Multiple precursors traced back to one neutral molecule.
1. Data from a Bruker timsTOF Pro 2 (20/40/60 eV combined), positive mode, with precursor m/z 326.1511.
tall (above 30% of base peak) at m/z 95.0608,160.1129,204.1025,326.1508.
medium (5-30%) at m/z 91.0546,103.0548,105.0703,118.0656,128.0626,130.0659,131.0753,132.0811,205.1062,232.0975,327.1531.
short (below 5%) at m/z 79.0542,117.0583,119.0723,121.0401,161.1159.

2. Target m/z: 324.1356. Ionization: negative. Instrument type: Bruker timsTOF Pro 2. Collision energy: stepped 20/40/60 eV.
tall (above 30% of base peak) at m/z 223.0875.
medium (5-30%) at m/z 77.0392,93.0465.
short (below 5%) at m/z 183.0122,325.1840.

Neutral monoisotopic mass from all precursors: 325.1438 from 326.1511 as [M+H]+, 325.1429 from 324.1356 as [M-H]-.
{"formula": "C18H19N3O3", "fragments": "from the [M-H]- precursor, 223.0875 C14H11N2O-, 93.0465 C5H5N2-, 77.0392 C6H5-", "smiles": "O=C(Nc1ccncc1)C(Cc1ccccc1)N1CCCOC1=O", "name": "2-(2-oxo-1,3-oxazinan-3-yl)-3-phenyl-N-(pyridin-4-yl)propanamide"}
